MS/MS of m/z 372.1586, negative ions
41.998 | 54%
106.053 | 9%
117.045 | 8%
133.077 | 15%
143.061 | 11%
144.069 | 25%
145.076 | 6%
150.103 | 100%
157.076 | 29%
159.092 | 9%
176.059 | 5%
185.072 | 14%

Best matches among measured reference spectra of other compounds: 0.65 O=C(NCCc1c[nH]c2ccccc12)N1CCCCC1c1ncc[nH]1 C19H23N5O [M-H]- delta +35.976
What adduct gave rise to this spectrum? [M+Cl]-
Formulas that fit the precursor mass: C18H27NO5 (+0.8 ppm), C15H28FNO6 (-2.6 ppm), C11H24F5N5O (-2.7 ppm), C19H23N5O (-3.1 ppm), C11H25ClFN9 (-4.0 ppm); 12 CHNOPSFCl formulas within 5 ppm
Neutral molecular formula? C19H23N5O
Can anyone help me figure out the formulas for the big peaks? 157.076 C10H9N2-; 150.103 C8H12N3-; 41.998 CNO-
Which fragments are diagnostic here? 41.998 = cyanate
Which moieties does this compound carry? amide, benzene ring, piperidine, imidazole
Report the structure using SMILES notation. CCc1nc2ccccc2n1CC(=O)N1CCCCC1c1ncc[nH]1
Instrument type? Orbitrap ID-X
Which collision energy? NCE 60
